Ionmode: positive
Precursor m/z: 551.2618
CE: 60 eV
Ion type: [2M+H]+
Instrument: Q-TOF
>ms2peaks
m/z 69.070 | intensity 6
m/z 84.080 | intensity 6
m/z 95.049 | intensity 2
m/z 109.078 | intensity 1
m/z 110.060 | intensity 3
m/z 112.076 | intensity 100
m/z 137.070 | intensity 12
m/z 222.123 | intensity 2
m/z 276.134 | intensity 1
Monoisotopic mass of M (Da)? 275.1270. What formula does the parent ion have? C28H35N6O6+. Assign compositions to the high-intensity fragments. 137.070 C7H9N2O+, 112.076 C6H10NO+, 110.060 C6H8NO+, 84.080 C5H10N+, 69.070 C5H9+. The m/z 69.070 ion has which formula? C5H9+. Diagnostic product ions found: 84.080 = tetrahydropyridinium (piperidine type). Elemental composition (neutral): C14H17N3O3. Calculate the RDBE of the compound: 8. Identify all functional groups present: lactam; furan. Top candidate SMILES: c1(C2(C)CCC(=O)NC2)nc(-c2cc(C)oc2C)no1. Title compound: 5-[3-(2,5-dimethylfuran-3-yl)-1,2,4-oxadiazol-5-yl]-5-methylpiperidin-2-one.
